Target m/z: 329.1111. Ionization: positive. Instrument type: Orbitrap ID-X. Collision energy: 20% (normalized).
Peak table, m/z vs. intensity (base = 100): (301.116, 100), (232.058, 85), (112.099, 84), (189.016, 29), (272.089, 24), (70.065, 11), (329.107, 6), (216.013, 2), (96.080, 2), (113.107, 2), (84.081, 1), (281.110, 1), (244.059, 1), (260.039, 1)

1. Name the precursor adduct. [M+H]+
2. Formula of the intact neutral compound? C15H15F3N2O3
3. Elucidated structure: O=C(c1cc(O)ccc1C(F)(F)F)N1CCN(C2CC2)C(=O)C1
